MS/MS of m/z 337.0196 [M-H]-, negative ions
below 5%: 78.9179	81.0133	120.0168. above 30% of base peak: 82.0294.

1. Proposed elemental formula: C14H15BrN2O3
2. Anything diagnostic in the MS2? 78.9179 = bromide
3. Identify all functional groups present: carboxylic acid; tertiary amine; benzene ring; aryl bromide
4. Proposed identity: 2-{[(3-bromophenyl)methyl][(4-methyl-1,2-oxazol-3-yl)methyl]amino}acetic acid
5. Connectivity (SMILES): Cc1conc1CN(CC(=O)O)Cc1cccc(Br)c1
6. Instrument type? Bruker timsTOF Pro 2
7. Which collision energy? 60 eV
8. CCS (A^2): 193.8
